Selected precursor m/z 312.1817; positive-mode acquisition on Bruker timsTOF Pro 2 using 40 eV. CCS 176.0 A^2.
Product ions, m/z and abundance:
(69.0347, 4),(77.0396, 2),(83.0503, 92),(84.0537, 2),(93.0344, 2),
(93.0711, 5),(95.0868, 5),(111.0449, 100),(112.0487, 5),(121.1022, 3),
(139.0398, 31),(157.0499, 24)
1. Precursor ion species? [M+H]+
2. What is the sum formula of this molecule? C16H25NO5
3. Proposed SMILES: CC1(CNC(=O)C2=CC(O)C(O)C(O)C2)CCOC1C1CC1
4. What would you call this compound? (3R,4S,5R)-N-[(2-cyclopropyl-3-methyloxolan-3-yl)methyl]-3,4,5-trihydroxycyclohex-1-ene-1-carboxamide
